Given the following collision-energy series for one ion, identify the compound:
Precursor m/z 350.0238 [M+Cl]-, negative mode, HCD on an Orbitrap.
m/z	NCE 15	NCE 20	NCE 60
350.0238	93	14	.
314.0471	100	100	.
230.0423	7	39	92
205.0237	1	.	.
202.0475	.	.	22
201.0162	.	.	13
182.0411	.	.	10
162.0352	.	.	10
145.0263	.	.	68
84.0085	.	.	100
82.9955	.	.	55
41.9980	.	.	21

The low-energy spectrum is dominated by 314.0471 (C14H11F3NO2S-), the high-energy spectrum by 84.0085 (C3H2NO2-).
Write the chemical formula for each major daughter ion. 314.0471 C14H11F3NO2S-, 84.0085 C3H2NO2-, 41.9980 CNO-. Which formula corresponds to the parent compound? C14H12F3NO2S. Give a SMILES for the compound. O=C(NCC(O)c1cccs1)c1cccc(C(F)(F)F)c1.
